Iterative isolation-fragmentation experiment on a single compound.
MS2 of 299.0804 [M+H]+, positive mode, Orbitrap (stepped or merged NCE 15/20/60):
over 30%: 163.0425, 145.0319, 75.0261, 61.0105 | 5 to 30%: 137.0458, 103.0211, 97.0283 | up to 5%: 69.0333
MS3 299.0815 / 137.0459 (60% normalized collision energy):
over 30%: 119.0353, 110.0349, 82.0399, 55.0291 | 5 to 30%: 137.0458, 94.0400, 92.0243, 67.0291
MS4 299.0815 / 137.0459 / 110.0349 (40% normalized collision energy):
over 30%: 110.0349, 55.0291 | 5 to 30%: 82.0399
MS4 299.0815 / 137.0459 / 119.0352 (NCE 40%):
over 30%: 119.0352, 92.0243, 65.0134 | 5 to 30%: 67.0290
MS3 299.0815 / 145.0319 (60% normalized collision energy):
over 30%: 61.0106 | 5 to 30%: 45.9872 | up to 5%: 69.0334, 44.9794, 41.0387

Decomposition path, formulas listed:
C11H15N4O4S+, minus C6H10O3S gives C5H5N4O+, minus CHN gives C4H4N3O+
C11H15N4O4S+, minus C6H10O3S gives C5H5N4O+, minus H2O gives C5H3N4+
C11H15N4O4S+, minus C5H6N4O2 gives C6H9O2S+
Formula: C11H14N4O4S
Class: 5-deoxyribonucleosides / 5-deoxy-5-thionucleosides
Smiles: CSCC1OC(n2cnc3c(=O)nc[nH]c32)C(O)C1O
Name: 5'-Methylthioinosine
